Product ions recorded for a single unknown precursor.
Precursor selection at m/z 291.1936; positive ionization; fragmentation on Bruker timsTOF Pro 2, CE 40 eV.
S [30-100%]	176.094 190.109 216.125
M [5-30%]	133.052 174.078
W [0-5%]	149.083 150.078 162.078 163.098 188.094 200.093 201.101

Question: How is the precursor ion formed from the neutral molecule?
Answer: [M+H]+
Question: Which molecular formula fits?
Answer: C14H22N6O
Question: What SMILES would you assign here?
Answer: COCCN1CCN(c2ncnc3c2cnn3C)CC1C
